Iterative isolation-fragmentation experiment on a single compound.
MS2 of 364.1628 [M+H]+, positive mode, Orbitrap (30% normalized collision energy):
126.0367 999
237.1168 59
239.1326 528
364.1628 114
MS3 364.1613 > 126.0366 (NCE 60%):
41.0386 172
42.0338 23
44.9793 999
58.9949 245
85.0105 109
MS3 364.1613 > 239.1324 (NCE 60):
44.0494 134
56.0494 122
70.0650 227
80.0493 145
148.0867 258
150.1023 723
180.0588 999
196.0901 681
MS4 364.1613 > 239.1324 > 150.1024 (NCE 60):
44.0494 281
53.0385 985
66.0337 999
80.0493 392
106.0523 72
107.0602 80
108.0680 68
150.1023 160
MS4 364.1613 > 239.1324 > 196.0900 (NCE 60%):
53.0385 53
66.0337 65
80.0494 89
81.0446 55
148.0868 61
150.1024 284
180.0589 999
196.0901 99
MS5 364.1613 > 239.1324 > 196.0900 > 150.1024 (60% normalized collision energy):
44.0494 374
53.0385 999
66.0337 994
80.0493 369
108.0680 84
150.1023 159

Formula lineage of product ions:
C17H26N5S2+ -(C11H18N4S)-> C6H8NS+
C17H26N5S2+ -(C6H7NS)-> C11H19N4S+ -(C3H7NS)-> C8H12N3+
C17H26N5S2+ -(C6H7NS)-> C11H19N4S+ -(C2H5N)-> C9H14N3S+ -(CH2S)-> C8H12N3+
- Neutral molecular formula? C17H25N5S2
- Resolved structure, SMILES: CSc1nc(C)c(C)c(N2CCN(Cc3sc(C)nc3C)CC2)n1
